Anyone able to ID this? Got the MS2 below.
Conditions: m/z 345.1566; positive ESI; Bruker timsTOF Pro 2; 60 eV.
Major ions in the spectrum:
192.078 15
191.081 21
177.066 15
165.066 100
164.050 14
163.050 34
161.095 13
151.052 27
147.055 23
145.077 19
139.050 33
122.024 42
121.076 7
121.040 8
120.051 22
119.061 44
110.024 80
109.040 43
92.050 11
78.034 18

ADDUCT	[M+H]+
FORMULA	C17H20N4O4
SMILES	CCOC(=O)c1ccc(N2CCN(C(=O)c3cc(C)on3)CC2)nc1
